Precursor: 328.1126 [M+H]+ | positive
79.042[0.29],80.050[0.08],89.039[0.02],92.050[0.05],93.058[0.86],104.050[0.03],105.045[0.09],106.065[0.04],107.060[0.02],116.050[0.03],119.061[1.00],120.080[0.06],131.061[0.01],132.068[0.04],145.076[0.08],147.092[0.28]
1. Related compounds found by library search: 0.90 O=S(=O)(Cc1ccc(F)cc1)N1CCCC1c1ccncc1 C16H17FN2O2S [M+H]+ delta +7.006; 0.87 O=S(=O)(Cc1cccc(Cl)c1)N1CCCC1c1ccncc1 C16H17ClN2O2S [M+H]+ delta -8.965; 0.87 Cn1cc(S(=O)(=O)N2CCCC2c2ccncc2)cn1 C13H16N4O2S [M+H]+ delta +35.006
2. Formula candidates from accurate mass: C15H11F2N7 (+2.8 ppm), C8H19FN7O2PS (+3.3 ppm), C17H17N3O2S (+3.6 ppm), C10H17F3N5O2P (-5.7 ppm), C14H18F5NS (-8.2 ppm); 57 CHNOPSFCl formulas within 10 ppm
3. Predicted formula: C17H17N3O2S
4. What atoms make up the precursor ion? C17H18N3O2S+
5. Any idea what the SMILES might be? N#Cc1cccc(CS(=O)(=O)N2CCCC2c2ccncc2)c1
6. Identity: 3-({[2-(pyridin-4-yl)pyrrolidin-1-yl]sulfonyl}methyl)benzonitrile
7. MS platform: Bruker timsTOF Pro 2
8. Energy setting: 60 eV
9. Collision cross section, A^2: 168.6
